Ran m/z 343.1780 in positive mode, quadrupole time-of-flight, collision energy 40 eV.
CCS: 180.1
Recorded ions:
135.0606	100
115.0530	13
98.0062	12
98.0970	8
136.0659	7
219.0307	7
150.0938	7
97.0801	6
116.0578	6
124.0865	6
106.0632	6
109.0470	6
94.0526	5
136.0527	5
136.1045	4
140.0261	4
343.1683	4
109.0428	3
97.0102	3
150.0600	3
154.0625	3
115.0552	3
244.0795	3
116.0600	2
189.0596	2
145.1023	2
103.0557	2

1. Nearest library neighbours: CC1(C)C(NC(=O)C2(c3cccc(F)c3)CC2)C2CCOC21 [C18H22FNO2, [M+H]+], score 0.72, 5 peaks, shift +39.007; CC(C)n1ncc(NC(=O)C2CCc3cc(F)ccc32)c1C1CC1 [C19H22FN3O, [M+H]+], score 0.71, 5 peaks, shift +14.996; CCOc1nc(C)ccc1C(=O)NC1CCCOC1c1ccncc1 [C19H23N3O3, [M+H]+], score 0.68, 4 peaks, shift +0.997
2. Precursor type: [M+Na]+
3. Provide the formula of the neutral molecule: C18H25FN2O2
4. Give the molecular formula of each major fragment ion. 135.0606 C9H8F+; 106.0632 C5H9NNa+; 98.0970 C6H12N+
5. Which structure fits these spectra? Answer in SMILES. CCNC(=O)C1(NC(=O)CC(C)c2ccc(F)cc2)CCCC1
